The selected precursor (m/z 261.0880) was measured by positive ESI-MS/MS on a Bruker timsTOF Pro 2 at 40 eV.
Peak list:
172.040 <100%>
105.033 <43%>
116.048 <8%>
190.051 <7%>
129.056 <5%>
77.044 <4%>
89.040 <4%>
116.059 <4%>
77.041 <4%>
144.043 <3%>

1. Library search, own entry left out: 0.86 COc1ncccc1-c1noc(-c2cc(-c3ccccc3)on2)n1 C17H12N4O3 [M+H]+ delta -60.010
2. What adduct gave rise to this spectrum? [M+H]+
3. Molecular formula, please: C13H12N2O4
4. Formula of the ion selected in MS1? C13H13N2O4+
5. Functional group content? carboxylic acid, amide, benzene ring
6. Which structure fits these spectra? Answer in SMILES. CC(NC(=O)c1cc(-c2ccccc2)on1)C(=O)O
